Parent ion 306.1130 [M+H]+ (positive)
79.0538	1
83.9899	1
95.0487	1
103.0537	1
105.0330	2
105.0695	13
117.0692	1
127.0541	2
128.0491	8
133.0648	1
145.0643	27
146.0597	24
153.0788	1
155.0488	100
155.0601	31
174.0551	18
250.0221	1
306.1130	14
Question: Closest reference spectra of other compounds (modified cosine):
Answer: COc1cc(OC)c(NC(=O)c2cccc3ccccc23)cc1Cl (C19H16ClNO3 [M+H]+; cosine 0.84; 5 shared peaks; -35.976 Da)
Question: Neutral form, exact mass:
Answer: 305.1052
Question: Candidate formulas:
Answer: C19H15NO3 (+1.7 ppm), C16H16FNO4 (-2.0 ppm), C11H19N3O5S (+3.9 ppm), C14H16ClN5O (+4.5 ppm), C9H21F2N3O2S2 (+4.6 ppm); 21 CHNOPSFCl formulas within 5 ppm
Question: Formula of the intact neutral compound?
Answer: C19H15NO3
Question: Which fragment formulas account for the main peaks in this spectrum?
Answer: 155.0488 C11H7O+; 145.0643 C10H9O+
Question: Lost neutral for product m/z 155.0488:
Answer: C8H9NO2
Question: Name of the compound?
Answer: 4-(acetylamino)phenyl 1-naphthoate
Question: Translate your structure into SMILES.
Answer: CC(=O)Nc1ccc(OC(=O)c2cccc3ccccc23)cc1
Question: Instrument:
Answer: Orbitrap ID-X
Question: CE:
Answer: NCE 15/20/30/60 merged
